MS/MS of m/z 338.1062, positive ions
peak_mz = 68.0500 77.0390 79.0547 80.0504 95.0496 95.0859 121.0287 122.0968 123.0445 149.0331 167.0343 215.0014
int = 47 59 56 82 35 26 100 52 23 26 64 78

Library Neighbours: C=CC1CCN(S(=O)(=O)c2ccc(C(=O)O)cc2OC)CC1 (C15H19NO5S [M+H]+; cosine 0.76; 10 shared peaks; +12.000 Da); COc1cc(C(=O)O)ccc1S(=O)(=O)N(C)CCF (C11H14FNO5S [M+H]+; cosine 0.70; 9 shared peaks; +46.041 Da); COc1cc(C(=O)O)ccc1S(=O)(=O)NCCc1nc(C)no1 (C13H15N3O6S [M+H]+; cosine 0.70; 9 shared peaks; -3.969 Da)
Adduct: [M+H]+
Candidate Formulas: C16H19NO5S (+1.6 ppm), C13H20FNO6S (-1.8 ppm), C16H16FNO6 (+8.2 ppm), C12H15N7O3S (+9.5 ppm); 75 CHNOPSFCl formulas within 10 ppm
Formula: C16H19NO5S
Fragments: 215.0014 C8H7O5S+, 122.0968 C8H12N+, 121.0287 C7H5O2+, 95.0496 C6H7O+, 80.0504 C5H6N+, 79.0547 C6H7+, 77.0390 C6H5+, 68.0500 C4H6N+
Groups: carboxylic acid, methoxy, sulfonamide, benzene ring, pyrrolidine
Smiles: COc1ccc(C(=O)O)cc1S(=O)(=O)N1CC2CC=CCC2C1
Instrument: Bruker timsTOF Pro 2
Collision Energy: 40 eV
Ccs: 174.9
